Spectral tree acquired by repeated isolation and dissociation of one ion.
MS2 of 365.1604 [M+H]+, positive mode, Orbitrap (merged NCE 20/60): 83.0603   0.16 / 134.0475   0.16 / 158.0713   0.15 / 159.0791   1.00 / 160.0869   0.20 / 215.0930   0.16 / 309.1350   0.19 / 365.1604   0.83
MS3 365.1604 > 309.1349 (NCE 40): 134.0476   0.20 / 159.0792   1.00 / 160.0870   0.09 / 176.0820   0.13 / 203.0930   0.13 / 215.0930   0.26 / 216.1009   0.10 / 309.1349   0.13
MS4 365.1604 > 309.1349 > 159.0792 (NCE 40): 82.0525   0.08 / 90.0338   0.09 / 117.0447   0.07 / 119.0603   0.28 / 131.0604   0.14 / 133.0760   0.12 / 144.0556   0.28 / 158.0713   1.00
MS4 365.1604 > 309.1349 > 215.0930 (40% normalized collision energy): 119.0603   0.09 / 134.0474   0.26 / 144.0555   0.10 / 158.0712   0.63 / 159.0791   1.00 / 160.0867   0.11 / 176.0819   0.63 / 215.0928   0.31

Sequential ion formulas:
C20H21N4O3+ -(C3H4O)-> C17H17N4O2+ -(C8H8NO2)-> C9H9N3+
C20H21N4O3+ -(C3H4O)-> C17H17N4O2+ -(C6H6O)-> C11H11N4O+
Formula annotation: C20H20N4O3. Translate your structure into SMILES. Cc1nccn1-c1ccnc(C(=O)NCCc2ccc3c(c2)OCCO3)c1.
